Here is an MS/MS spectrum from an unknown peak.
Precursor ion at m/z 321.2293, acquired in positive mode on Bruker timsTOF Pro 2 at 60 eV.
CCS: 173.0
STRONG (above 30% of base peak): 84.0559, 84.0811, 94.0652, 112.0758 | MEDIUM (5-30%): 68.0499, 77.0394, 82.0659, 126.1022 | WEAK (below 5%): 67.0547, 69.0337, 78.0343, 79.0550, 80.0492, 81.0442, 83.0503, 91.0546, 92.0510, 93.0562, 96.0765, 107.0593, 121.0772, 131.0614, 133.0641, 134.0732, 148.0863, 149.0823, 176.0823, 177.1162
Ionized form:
[M+H]+
Elemental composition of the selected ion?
C17H29N4O2+
What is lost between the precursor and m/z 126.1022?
C11H17NO2
Which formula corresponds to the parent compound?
C17H28N4O2
From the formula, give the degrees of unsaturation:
6
What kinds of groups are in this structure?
amide; piperidine; pyrazole
Deduced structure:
CC(C)n1nccc1NC(=O)C1CCN(C(=O)C(C)(C)C)CC1
